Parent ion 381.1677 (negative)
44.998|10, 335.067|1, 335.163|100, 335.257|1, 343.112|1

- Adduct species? [M+HCOO]-
- Neutral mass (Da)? 336.1699
- MolecularFormula: C18H20N6O
- Write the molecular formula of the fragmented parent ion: C19H21N6O3-
- Characteristic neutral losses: CH2O2 (formic acid from the adduct) to 335.163
- What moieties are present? amide, benzene ring, pyrazole, pyrimidine
- Structure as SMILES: CCc1ccc(C(=O)NCCNc2cc(-n3cccn3)ncn2)cc1
- Instrument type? Orbitrap ID-X
- Collision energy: NCE 15
